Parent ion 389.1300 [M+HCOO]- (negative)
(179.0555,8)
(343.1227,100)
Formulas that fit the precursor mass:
C12H24O11 (-0.2 ppm), C12H23F2N2O5P (+1.5 ppm), C18H26Cl2O2 (+2.4 ppm), C15H14F2N8 (+2.5 ppm), C16H22ClFN2O3 (+4.4 ppm); 35 CHNOPSFCl formulas within 5 ppm
Formula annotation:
C12H24O11
Annotated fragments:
179.0555 C6H11O6-
Which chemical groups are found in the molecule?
alcohol, glycoside
Propose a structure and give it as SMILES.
C1(OC(C(O)CO)C(O)C(O)CO)OC(CO)C(O)C(O)C1O
Which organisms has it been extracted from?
Helianthus annuus
Instrument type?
Orbitrap ID-X
Collision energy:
15% (normalized)
